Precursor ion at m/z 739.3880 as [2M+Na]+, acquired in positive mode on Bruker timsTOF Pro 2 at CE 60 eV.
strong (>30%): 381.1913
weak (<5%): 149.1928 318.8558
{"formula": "C19H26N4O3"}
